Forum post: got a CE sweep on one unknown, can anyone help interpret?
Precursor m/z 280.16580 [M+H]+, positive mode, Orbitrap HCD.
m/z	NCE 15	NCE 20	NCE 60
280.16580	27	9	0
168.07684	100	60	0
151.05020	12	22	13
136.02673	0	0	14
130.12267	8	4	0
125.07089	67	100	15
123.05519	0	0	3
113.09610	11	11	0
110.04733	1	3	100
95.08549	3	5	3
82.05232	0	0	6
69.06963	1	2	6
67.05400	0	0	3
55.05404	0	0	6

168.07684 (C7H10N3O2+) rules the low-energy spectrum, and 110.04733 (C5H6N2O+) rules the high-energy one.
Question: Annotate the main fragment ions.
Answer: 168.07684 C7H10N3O2+, 151.05020 C7H7N2O2+, 136.02673 C6H4N2O2+, 125.07089 C6H9N2O+, 113.09610 C7H13O+, 110.04733 C5H6N2O+
Question: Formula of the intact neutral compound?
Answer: C14H21N3O3
Question: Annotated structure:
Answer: c1ccc(NC(=O)NC2(CC)CCOCC2)c(OC)n1
